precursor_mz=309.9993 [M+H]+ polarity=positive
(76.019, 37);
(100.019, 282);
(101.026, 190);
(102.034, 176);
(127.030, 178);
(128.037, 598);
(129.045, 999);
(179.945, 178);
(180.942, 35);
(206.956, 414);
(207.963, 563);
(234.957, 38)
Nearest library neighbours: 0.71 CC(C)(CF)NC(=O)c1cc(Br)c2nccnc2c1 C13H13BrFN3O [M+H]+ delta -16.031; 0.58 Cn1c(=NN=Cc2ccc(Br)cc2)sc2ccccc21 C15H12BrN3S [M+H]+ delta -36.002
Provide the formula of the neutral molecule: C12H9BrFN3O
Label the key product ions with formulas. 207.963 C8H5BrN2+; 129.045 C8H5N2+; 128.037 C8H4N2+; 127.030 C8H3N2+
List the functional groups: amide; benzene ring; aryl bromide
Structure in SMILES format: O=C(NC1CC1F)c1cc(Br)c2nccnc2c1
MS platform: Bruker timsTOF Pro 2
CE: 60 eV
Collision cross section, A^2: 161.5
